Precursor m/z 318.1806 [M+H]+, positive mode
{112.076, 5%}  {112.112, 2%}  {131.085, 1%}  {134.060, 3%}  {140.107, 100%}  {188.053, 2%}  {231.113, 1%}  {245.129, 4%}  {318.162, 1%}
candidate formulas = C17H23N3O3 (-1.9 ppm), C17H26ClF2N (+3.6 ppm), C10H23N9OS (-4.1 ppm); 13 CHNOPSFCl formulas within 5 ppm
formula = C17H23N3O3
fragments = 245.129 C14H17N2O2+, 140.107 C8H14NO+, 112.076 C6H10NO+
groups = amide, tertiary amine, benzene ring, morpholine
smiles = C(=O)(Nc1cccc(C(=O)NC)c1)C1(N2CCOCC2)CCC1
name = N-methyl-3-[1-(morpholin-4-yl)cyclobutaneamido]benzamide
instrument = Orbitrap ID-X
collision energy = 30% (normalized)
